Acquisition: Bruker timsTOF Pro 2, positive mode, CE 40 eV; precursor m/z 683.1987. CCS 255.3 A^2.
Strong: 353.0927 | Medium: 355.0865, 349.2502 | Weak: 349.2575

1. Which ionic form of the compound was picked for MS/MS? [2M+Na]+
2. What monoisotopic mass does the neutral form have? 330.1038
3. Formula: C17H18N2O3S
4. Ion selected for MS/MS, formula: C34H36N4NaO6S2+
